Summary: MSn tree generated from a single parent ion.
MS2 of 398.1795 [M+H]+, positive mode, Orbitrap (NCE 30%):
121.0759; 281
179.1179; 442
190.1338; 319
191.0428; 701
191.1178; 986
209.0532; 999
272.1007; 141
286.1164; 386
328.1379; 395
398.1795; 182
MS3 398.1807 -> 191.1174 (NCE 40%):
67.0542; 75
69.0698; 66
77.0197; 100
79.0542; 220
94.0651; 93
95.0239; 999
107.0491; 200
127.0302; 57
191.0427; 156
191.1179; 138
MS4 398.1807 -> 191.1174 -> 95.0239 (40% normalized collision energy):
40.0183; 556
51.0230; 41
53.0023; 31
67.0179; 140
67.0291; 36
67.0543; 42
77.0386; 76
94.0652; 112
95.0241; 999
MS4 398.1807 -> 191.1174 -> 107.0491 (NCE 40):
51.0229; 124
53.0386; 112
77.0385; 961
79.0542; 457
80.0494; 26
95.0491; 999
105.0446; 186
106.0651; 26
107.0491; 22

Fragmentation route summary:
C18H23F3N5O2+ -(C7H8F3N3O)-> C11H15N2O+ -(C7H12)-> C4H3N2O+
C18H23F3N5O2+ -(C7H8F3N3O)-> C11H15N2O+ -(C4H8N2)-> C7H7O+
Formula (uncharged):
C18H22F3N5O2
Report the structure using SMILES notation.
CC(C)c1nnc(C23CCC2CCN3C(=O)c2ccn(CCC(F)(F)F)n2)o1
